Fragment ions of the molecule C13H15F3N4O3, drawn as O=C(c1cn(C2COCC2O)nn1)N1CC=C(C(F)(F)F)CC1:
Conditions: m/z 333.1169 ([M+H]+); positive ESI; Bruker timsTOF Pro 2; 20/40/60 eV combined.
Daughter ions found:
80.051,0.06 150.054,0.11 156.067,1.00 178.049,0.07 219.074,0.15 261.085,0.08 305.112,0.52 333.117,0.40
